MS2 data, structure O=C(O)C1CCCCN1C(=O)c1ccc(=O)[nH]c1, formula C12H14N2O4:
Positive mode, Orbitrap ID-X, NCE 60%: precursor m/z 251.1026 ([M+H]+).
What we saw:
mz[84.0803] = 999 C5H10N+
mz[122.0231] = 858 C6H4NO2+
mz[140.0337] = 377 C6H6NO3+
mz[124.0388] = 278 C6H6NO2+
mz[94.0283] = 246 C5H4NO+
mz[56.0492] = 165 C3H6N+
mz[112.0388] = 158 C5H6NO2+
mz[70.0283] = 151 C3H4NO+
mz[134.0959] = 149
mz[78.0334] = 122 C5H4N+
mz[55.0175] = 108 C3H3O+
mz[82.0647] = 107 C5H8N+
